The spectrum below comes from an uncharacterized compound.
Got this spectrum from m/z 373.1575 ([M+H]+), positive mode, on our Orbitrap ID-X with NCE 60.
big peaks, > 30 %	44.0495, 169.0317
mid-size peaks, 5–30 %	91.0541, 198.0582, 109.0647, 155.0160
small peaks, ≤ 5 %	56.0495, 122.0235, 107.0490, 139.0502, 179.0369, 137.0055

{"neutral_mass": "372.1508", "precursor_ion": "C20H25N2O3S+", "fragments": "169.0317 C8H9O2S+, 91.0541 C7H7+, 44.0495 C2H6N+", "diagnostic_ions": "91.0541 = benzyl/tropylium", "formula": "C20H24N2O3S", "rdbe": "10", "groups": "sulfone, urea, benzene ring", "smiles": "CC(CCc1ccccc1)NC(=O)N1CCS(=O)(=O)c2ccccc2C1"}
